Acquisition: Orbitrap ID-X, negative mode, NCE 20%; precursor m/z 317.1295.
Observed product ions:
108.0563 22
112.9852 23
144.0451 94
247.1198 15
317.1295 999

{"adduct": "[M-H]-", "formula": "C20H18N2O2", "fragments": "144.0451 C9H6NO-", "groups": "amide, benzene ring, pyridine", "smiles": "c1ccc2c(=O)[nH]cc(C(=O)NC3c4ccccc4CC3C)c2c1"}
